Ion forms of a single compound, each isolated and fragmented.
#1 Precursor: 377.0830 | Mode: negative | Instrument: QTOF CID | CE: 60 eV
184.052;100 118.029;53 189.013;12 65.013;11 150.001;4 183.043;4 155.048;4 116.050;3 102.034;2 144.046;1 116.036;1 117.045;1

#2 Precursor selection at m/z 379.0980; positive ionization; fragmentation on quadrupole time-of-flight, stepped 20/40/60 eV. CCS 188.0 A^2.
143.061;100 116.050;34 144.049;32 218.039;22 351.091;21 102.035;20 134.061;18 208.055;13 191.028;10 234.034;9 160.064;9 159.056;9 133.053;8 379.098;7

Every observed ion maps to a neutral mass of 378.0903 from 377.0830 as [M-H]-; 378.0907 from 379.0980 as [M+H]+.
Assigned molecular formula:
C18H14N6O2S
Annotated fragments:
from the [M+H]+ precursor, 218.039 C10H8N3OS+, 208.055 C9H10N3OS+, 191.028 C9H7N2OS+, 102.035 C7H4N+
Structure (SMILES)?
c1cnnn1-c1ccccc1C(=O)Nc1nc(-c2ccc(OC)cc2)ns1
